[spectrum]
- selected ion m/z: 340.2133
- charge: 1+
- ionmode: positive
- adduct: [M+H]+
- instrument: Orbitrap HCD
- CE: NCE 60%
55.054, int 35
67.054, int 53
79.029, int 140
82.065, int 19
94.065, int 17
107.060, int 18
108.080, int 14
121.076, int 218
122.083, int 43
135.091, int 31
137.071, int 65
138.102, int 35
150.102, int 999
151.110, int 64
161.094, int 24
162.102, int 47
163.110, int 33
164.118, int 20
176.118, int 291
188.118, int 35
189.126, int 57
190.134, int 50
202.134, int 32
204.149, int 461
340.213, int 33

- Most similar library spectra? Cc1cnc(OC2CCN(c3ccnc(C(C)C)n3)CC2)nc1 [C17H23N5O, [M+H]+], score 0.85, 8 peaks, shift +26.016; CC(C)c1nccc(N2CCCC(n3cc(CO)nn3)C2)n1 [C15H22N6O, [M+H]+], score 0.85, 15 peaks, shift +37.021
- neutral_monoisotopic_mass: 339.2059
- Which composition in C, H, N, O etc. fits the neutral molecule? C19H25N5O
- Assign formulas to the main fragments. 204.149 C12H18N3+, 176.118 C10H14N3+, 150.102 C8H12N3+, 121.076 C7H9N2+, 79.029 C4H3N2+
- Proposed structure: CC(C)c1nccc(N2CCC(COc3ccc(C4CC4)nn3)C2)n1
